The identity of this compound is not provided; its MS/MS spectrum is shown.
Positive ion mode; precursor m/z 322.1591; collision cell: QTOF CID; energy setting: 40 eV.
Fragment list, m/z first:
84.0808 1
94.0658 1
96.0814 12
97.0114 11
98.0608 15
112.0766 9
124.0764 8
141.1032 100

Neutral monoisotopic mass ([M+H]+): 322.1591 - 1.0073 = 321.1518 Da
Formula: C16H23N3O2S, +2.3 ppm, RDBE 7 (one of 34 candidates at 10 ppm).
Proposed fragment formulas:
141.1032 C7H13N2O+, loss of C9H11NOS
124.0764 C7H10NO+, loss of C9H14N2OS
112.0766 C6H10NO+, loss of C10H14N2OS
98.0608 C5H8NO+, loss of C11H16N2OS
97.0114 C5H5S+, loss of C11H19N3O2
96.0814 C6H10N+, loss of C10H14N2O2S
The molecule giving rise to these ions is C1CC1N(Cc1ccsc1)C(=O)CN1CCC(C(N)=O)CC1 (C16H23N3O2S).
